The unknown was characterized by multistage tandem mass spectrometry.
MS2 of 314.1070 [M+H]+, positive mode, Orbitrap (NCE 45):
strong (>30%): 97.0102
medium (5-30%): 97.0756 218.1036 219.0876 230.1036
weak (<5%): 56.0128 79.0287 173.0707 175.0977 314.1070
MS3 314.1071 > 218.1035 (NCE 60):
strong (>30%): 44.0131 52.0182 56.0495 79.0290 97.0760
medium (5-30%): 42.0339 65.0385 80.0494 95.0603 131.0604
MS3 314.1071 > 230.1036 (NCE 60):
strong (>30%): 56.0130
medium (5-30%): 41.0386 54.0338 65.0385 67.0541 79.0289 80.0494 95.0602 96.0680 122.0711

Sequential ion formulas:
C15H16N5OS+ -(C5H4S)-> C10H12N5O+
C15H16N5OS+ -(C4H4S)-> C11H12N5O+
1. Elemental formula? C15H15N5OS
2. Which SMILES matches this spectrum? c1(CNC(=O)c2ccc(-n3nc(C)cc3C)nn2)cccs1
